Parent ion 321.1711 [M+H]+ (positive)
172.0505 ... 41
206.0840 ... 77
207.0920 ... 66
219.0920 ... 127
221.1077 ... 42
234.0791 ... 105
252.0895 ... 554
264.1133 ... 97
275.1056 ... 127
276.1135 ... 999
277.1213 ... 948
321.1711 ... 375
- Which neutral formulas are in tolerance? C19H20N4O (+0.4 ppm), C11H22ClFN8 (-0.5 ppm), C11H21F5N4O (+0.8 ppm), C15H25FO6 (+1.0 ppm), C14H20F4N4 (+4.4 ppm); 14 CHNOPSFCl formulas within 5 ppm
- Which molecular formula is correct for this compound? C19H20N4O
- Assigned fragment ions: 277.1213 C17H15N3O+; 276.1135 C17H14N3O+; 275.1056 C17H13N3O+; 264.1133 C16H14N3O+; 234.0791 C15H10N2O+; 219.0920 C15H11N2+; 207.0920 C14H11N2+; 206.0840 C14H10N2+
- What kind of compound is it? Phenylbenzimidazoles
- Structure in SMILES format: CN(C)Cc1ccc(-c2nc3cccc4c3n2CCNC4=O)cc1
- Which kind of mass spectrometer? Orbitrap ID-X
- Which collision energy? NCE 45%
